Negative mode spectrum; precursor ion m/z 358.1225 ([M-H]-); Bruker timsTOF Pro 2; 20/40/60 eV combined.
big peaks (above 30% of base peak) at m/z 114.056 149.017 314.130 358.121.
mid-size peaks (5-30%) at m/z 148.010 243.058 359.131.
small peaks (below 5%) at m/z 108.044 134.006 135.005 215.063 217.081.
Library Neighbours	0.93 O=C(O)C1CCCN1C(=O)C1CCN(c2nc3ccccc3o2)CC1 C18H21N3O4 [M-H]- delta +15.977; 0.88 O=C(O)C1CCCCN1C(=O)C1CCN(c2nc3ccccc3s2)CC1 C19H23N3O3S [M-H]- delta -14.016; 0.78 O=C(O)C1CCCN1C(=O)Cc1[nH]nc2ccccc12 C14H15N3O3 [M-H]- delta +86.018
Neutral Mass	359.1304
Formula	C18H21N3O3S
Fragments	314.130 C17H20N3OS-; 149.017 C7H5N2S-; 148.010 C7H4N2S-; 134.006 C7H4NS-; 114.056 C5H8NO2-
Smiles	O=C(O)C1CCCN1C(=O)C1CCN(c2nc3ccccc3s2)CC1
